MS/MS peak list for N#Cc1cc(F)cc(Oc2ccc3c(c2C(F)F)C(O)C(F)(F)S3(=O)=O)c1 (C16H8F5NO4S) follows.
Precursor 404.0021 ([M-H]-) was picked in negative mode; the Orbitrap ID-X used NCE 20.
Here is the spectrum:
44.9979 14
136.0212 3
262.0477 23 C14H7F3NO-
290.0425 48 C15H7F3NO2-
306.0367 3
320.0340 2 C16H6F4NO2-
354.0037 100 C15H7F3NO4S-
